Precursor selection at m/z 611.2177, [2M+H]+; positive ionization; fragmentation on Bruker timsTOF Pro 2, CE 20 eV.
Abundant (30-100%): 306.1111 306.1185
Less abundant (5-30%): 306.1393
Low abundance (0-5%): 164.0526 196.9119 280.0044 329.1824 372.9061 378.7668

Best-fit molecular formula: C14H16ClN5O
Precursor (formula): C28H33Cl2N10O2+
SMILES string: Cc1nn(-c2cccc(Cl)c2)nc1C(=O)N1CCC(N)C1
Any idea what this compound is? (3S)-1-[2-(3-chlorophenyl)-5-methyl-2H-1,2,3-triazole-4-carbonyl]pyrrolidin-3-amine
